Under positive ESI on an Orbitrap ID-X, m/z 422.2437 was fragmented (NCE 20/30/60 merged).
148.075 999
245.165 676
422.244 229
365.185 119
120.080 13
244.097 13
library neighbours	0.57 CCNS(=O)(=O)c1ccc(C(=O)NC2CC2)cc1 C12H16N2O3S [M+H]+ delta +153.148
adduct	[M+H]+
neutral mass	421.2365
formula	C25H31N3O3
smiles	c1cc(N(C)C)ccc1C(=O)N1CCCC(COc2ccc(C(=O)NC3CC3)cc2)C1
name	N-CYCLOPROPYL-4-({1-[4-(DIMETHYLAMINO)BENZOYL]PIPERIDIN-3-YL}METHOXY)BENZAMIDE
